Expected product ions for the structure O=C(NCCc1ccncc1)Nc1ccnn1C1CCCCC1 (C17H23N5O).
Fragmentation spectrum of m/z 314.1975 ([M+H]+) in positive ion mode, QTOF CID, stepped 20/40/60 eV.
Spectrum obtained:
106.065 (100, C7H8N+), 314.198 (15, C17H24N5O+), 232.120 (11, C11H14N5O+), 110.035 (6, C4H4N3O+), 127.062 (5, C4H7N4O+), 149.071 (3, C8H9N2O+), 77.039 (3, C6H5+), 209.140 (3, C10H17N4O+), 78.034 (2, C5H4N+)
CCS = 182.6
